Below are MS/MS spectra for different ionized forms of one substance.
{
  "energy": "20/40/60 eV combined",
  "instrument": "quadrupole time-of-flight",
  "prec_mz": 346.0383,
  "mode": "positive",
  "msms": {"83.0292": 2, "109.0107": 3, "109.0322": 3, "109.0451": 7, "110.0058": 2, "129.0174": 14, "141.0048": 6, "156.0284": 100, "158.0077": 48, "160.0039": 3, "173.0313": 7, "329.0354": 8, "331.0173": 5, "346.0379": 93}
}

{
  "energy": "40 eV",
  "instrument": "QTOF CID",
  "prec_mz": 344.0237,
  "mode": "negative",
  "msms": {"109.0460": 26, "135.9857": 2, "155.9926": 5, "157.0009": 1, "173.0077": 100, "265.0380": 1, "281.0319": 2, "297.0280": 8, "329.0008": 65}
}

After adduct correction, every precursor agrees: 345.0310 from 346.0383 as [M+H]+, 345.0310 from 344.0237 as [M-H]-.
Proposed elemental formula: C14H13F2NO3S2. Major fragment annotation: from the [M-H]- precursor, 329.0008 C13H9F2NO3S2-; 173.0077 C7H6FO2S-; 155.9926 C6H3FNOS-; 109.0460 C7H6F-. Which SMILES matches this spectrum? Cc1cc(S(=O)(=O)Nc2ccc(S(C)=O)c(F)c2)ccc1F.
